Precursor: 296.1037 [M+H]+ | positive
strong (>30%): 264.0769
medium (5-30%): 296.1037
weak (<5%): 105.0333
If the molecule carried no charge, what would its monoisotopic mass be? 295.0957
Molecular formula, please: C16H13N3O3
Losses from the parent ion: CH4O (methanol) to 264.0769
Class-specific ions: 105.0333 = benzoyl
What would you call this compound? mebendazole
What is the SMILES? COC(=O)Nc1nc2ccc(C(=O)c3ccccc3)cc2[nH]1
Instrument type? Orbitrap ID-X
Which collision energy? 30% (normalized)
